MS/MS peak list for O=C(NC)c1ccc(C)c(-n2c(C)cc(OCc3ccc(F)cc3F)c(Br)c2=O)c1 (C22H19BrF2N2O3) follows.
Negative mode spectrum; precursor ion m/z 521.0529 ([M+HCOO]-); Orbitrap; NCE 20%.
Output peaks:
HIGH (30-100%): m/z 44.998, 455.040
MID (5-30%): m/z 78.918, 475.046, 348.010, 332.987
LOW (0-5%): m/z 349.018
